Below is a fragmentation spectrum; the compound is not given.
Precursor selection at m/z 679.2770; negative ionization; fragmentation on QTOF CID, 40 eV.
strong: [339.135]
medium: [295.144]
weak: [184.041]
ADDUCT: [2M-H]-
FORMULA: C19H20N2O4
SMILES: Cc1c(C(=O)N2CC3CCCC3(C(=O)O)C2)c(O)nc2ccccc12
NAME: (3aS,6aR)-2-(2-hydroxy-4-methylquinoline-3-carbonyl)-octahydrocyclopenta[c]pyrrole-3a-carboxylic acid
